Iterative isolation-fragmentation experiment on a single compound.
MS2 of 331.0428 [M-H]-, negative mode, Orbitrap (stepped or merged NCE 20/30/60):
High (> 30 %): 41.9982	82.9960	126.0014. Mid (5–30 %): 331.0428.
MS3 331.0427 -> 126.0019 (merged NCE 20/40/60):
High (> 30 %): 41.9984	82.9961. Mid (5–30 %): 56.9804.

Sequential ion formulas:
C15H12ClN4OS- -(C10H8ClN3)-> C5H4NOS-
Empirical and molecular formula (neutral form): C15H13ClN4OS
Any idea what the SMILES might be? n1(Cc2ccccc2Cl)cc(CNC(=O)c2cccs2)nn1
